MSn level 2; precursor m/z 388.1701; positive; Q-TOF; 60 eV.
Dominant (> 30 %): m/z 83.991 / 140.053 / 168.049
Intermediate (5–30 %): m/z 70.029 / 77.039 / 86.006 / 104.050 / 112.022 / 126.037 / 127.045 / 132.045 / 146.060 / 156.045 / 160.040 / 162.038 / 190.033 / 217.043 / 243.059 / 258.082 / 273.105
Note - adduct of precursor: [M+H]+
What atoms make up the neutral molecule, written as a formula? C20H25N3O3S
Q: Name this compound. 2-tert-butyl-N-[2-methyl-3-(morpholine-4-carbonyl)phenyl]-1,3-thiazole-5-carboxamide
Elucidated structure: Cc1c(NC(=O)c2cnc(C(C)(C)C)s2)cccc1C(=O)N1CCOCC1
